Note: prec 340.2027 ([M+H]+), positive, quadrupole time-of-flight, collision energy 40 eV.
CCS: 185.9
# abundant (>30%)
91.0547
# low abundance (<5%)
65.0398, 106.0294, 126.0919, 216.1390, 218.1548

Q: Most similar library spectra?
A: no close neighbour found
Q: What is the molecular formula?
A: C20H25N3O2
Q: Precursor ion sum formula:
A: C20H26N3O2+
Q: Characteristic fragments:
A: 91.0547 = benzyl/tropylium
Q: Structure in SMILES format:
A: c1cccc(CN2CCOC(C(CC)NC(=O)c3ccncc3)C2)c1
